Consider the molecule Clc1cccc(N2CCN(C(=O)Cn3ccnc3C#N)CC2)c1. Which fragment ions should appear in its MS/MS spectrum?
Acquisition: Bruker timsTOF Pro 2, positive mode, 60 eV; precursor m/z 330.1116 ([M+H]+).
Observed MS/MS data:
strong [> 30 %]: 79.030 [C4H3N2+] 106.040 [C5H4N3+] 111.000 [C6H4Cl+] 118.066 [C8H8N+] 119.073 [C8H9N+] 138.011 [C7H5ClN+] 154.042 [C8H9ClN+]. medium [5–30 %]: 91.055 130.066 [C9H8N+] 131.073 [C9H9N+] 140.026 [C7H7ClN+] 166.042 [C9H9ClN+].
